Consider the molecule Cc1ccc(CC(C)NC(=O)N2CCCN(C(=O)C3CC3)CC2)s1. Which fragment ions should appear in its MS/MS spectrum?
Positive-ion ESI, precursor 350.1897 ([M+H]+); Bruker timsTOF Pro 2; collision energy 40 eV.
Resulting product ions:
mz,intensity,formula
101.1075,100,C5H13N2+
126.0918,63,C7H12NO+
127.0871,47,C6H11N2O+
169.1341,39,C9H17N2O+
139.0580,19,C8H11S+
69.0336,17,C4H5O+
111.0266,11,C6H7S+
195.1136,9,C10H15N2O2+
Ion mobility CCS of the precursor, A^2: 176.7
